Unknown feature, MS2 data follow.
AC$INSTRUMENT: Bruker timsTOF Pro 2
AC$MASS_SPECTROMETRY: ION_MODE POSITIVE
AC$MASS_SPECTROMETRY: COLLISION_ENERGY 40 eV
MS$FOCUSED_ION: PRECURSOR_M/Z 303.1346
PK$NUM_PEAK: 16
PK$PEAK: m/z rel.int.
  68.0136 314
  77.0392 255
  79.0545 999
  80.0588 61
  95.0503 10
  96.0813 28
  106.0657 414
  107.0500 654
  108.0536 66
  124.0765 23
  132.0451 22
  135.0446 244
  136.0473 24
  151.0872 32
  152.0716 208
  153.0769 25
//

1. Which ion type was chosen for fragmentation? [M+H]+
2. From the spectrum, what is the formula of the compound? C16H18N2O4
3. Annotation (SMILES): CCC(C)c1cc(C(=O)NC(C(=O)O)c2ccccc2)on1
